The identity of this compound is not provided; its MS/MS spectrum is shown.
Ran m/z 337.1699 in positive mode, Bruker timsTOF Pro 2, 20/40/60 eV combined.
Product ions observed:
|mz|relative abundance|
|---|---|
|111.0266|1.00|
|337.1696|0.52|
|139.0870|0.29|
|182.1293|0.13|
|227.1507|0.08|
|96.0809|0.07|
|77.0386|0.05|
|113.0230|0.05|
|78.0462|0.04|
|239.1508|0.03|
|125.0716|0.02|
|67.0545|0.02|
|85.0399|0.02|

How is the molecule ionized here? [M+H]+
Theoretical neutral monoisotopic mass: 336.1620
What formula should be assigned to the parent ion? C16H25N4O2S+
Peak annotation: 227.1507 C10H19N4O2+, 182.1293 C9H16N3O+, 139.0870 C7H11N2O+, 111.0266 C6H7S+, 96.0809 C6H10N+
Any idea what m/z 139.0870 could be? C7H11N2O+
Identify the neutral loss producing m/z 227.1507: C6H6S
Top-ranked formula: C16H24N4O2S
Calculate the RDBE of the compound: 7
Which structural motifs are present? amide; tertiary amine; urea; piperidine; thiophene
Give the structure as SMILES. N1(CC(=O)NCc2ccc(C)s2)CCC(N2CCNC2=O)CC1
